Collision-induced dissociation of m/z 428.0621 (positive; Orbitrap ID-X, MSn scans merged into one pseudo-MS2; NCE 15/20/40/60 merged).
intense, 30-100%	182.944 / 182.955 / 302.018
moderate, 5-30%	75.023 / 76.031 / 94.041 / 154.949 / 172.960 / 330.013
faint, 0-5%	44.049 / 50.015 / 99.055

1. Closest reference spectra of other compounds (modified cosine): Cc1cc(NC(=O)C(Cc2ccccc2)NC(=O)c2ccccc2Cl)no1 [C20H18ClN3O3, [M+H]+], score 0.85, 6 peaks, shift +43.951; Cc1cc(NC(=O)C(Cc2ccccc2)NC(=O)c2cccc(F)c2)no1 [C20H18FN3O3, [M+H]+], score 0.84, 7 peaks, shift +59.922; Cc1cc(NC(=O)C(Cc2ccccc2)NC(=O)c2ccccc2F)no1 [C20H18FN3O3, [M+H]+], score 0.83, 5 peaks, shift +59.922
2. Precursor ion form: [M+H]+
3. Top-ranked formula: C20H18BrN3O3
4. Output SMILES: Cc1cc(NC(=O)C(Cc2ccccc2)NC(=O)c2ccccc2Br)no1
